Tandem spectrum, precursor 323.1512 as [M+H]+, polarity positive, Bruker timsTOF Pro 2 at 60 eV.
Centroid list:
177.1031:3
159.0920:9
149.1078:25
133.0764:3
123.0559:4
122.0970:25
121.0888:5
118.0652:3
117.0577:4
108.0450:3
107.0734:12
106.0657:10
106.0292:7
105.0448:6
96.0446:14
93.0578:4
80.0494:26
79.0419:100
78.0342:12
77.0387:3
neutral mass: 322.1430
precursor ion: C18H19N4O2+
formula: C18H18N4O2
groups: amide; benzene ring; pyridine
smiles: CC(C)C(NC(=O)c1ccncc1)c1nc(-c2ccccc2)no1
